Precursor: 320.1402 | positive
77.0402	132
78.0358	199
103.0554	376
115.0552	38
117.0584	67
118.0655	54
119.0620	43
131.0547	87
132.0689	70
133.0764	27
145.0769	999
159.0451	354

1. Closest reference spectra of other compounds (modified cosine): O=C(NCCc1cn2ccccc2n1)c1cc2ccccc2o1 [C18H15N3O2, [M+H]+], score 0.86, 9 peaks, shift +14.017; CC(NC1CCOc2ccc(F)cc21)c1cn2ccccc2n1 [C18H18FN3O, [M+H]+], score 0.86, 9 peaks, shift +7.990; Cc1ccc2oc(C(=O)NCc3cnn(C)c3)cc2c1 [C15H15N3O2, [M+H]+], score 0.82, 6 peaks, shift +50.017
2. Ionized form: [M+H]+
3. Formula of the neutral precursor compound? C19H17N3O2
4. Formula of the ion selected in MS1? C19H18N3O2+
5. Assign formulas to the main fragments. 159.0451 C10H7O2+; 145.0769 C9H9N2+; 132.0689 C8H8N2+; 119.0620 C7H7N2+; 118.0655 C8H8N+; 117.0584 C8H7N+; 103.0554 C8H7+; 77.0402 C6H5+
6. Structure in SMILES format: Cc1c(C(=O)NCCc2cn3ccccc3n2)oc2ccccc12
7. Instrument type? Bruker timsTOF Pro 2
8. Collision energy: 60 eV
9. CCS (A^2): 178.9
